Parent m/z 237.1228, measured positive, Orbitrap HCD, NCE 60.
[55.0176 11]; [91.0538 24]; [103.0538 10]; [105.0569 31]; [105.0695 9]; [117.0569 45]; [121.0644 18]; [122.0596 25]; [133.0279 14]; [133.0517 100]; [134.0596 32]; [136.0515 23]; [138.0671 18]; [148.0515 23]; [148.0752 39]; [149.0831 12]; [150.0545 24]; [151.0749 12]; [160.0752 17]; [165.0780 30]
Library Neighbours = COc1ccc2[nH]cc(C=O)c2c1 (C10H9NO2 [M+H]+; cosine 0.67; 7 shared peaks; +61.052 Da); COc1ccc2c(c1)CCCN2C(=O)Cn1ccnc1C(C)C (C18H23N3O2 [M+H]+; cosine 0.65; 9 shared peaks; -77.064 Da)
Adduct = [M+H-H2O]+
Formula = C12H18N2O4
Fragments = 148.0752 C9H10NO+, 133.0517 C8H7NO+, 117.0569 C8H7N+
Diagnostic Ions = 91.0538 = benzyl/tropylium
Class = Benzenoids > Benzene and substituted derivatives > Methoxybenzenes
Groups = amide; alcohol; methoxy; primary amine; benzene ring
Smiles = COc1ccc(OC)c(C(O)CNC(=O)CN)c1
Name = midodrine
